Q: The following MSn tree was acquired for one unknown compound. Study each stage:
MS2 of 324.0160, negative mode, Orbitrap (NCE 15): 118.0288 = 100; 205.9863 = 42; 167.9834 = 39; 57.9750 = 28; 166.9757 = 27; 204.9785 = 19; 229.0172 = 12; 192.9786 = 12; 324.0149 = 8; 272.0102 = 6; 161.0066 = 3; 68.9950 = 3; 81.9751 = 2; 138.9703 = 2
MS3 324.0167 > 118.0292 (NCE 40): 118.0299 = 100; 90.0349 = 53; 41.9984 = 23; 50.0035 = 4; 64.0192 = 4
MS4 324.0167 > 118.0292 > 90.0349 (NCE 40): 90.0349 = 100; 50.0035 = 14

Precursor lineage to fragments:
C12H5F3N5OS- -(C5HF3N4S)-> C7H4NO- -(CO)-> C6H4N-
Question: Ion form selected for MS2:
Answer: [M-H]-
Question: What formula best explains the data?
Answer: C12H6F3N5OS
Question: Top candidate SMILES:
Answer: FC(F)(F)c1nnc2sc(Cc3noc4ccccc34)nn12
